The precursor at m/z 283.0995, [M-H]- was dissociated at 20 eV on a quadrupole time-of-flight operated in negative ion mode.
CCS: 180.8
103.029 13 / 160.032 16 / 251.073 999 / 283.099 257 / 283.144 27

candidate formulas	C15H13FN4O (-2.0 ppm), C11H22Cl2N2O2 (+3.3 ppm), C17H16O4 (+6.7 ppm), C7H20N6O2S2 (-7.5 ppm); 31 CHNOPSFCl formulas within 10 ppm
formula	C15H13FN4O
fragments	251.073 C14H8FN4-
smiles	COc1ncccc1CNc1ncnc2c(F)cccc12
